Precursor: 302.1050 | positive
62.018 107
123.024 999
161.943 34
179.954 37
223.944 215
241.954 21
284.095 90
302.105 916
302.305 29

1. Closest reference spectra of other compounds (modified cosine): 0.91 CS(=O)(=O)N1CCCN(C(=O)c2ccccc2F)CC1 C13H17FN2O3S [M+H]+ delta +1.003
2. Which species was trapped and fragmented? [M+H]+
3. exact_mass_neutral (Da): 301.0975
4. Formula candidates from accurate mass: C8H20ClN5O3S (+0.6 ppm), C14H12FN5O2 (+0.7 ppm), C14H20FNOS2 (+2.3 ppm); 15 CHNOPSFCl formulas within 5 ppm
5. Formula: C14H12FN5O2
6. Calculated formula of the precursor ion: C14H13FN5O2+
7. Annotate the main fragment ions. 284.095 C14H11FN5O+, 123.024 C7H4FO+
8. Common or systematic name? 2-fluoro-N-(7-hydroxy-5,6-dimethyl[1,2,4]triazolo[1,5-a]pyrimidin-2-yl)benzamide
9. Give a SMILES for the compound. Cc1nc2nc(NC(=O)c3ccccc3F)[nH]n2c(=O)c1C
10. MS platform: Orbitrap ID-X
11. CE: 20% (normalized)
